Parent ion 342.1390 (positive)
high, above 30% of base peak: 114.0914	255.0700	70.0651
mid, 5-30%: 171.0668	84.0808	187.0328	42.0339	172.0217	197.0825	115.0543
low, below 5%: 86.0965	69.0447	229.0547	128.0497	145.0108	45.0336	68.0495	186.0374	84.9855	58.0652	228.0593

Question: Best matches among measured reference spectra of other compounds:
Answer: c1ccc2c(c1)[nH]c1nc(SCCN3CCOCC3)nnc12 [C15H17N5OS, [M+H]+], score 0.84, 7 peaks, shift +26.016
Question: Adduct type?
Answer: [M+H]+
Question: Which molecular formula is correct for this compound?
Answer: C17H19N5OS
Question: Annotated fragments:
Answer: 255.0700 C13H11N4S+, 197.0825 C11H9N4+, 114.0914 C6H12NO+, 86.0965 C5H12N+, 84.0808 C5H10N+, 70.0651 C4H8N+, 42.0339 C2H4N+
Question: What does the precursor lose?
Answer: C4H9NO (morpholine) to 255.0700
Question: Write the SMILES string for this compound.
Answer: c1ccc(-c2cc(SCCN3CCOCC3)n3ncnc3n2)cc1
Question: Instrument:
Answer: Orbitrap ID-X
Question: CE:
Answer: 60% (normalized)
